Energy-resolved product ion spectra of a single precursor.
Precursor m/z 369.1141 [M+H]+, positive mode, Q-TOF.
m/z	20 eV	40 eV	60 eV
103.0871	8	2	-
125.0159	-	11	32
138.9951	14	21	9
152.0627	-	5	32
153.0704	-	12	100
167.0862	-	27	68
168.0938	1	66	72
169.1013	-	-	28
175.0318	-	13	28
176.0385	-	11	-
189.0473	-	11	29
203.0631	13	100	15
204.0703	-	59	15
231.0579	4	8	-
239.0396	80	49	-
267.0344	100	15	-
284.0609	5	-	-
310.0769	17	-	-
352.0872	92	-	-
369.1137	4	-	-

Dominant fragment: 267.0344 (C14H13Cl2O+) at low energy, 153.0704 (C12H9+) at high energy.
{"fragments": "352.0872 C18H20Cl2NO2+, 310.0769 C16H18Cl2NO+, 267.0344 C14H13Cl2O+, 239.0396 C13H13Cl2+, 204.0703 C13H13Cl+, 203.0631 C13H12Cl+, 189.0473 C12H10Cl+, 176.0385 C11H9Cl+", "formula": "C18H22Cl2N2O2", "smiles": "CC(CC(N)=O)NC(=O)C1C(C=C(Cl)c2ccc(Cl)cc2)C1(C)C", "name": "rac-3-{[(1R,3S)-3-[2-chloro-2-(4-chlorophenyl)ethenyl]-2,2-dimethylcyclopropyl]formamido}butanamide"}
